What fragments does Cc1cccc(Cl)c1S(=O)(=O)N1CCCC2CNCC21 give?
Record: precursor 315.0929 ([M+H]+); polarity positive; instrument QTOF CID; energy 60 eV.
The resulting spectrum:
68.050 5%
77.039 5%
79.055 5%
80.050 39%
81.070 3%
82.066 44%
83.073 9%
84.082 70%
89.038 9%
93.058 3%
94.066 86%
96.081 100%
99.000 9%
108.081 22%
125.016 35%
125.108 21%
